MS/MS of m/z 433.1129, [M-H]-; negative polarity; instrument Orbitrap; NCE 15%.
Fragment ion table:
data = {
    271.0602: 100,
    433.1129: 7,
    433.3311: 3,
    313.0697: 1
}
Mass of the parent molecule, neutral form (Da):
434.1213
Determine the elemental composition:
C21H22O10
What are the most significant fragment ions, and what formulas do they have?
271.0602 C15H11O5-
What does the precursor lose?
C6H10O5 (an anhydrohexose) to 271.0602
What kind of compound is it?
Flavonoid glycosides
SMILES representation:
c1(O)cc(OC2OC(CO)C(O)C(O)C2O)cc2c1C(=O)CC(c1ccc(O)cc1)O2
Title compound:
Prunin
Which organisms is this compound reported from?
Prunus avium, Prunus davidiana, among others
